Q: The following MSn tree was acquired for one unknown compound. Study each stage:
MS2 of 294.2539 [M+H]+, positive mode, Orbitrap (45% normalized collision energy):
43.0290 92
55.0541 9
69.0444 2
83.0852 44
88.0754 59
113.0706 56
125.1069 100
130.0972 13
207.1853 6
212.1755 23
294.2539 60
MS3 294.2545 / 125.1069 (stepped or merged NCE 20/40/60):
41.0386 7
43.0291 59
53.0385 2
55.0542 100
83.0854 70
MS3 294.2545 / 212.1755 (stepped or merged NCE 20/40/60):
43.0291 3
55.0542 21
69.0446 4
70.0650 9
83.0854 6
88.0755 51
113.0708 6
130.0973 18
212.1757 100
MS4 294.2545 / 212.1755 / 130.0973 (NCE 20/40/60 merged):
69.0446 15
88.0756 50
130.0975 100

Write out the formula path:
C17H32N3O+, minus C10H19NO gives C7H13N2+
C17H32N3O+, minus C6H10 gives C11H22N3O+, minus C6H10 gives C5H12N3O+
{"formula": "C17H31N3O", "smiles": "C1CCC(N=C(NC2CCCCC2)N2CCOCC2)CC1"}
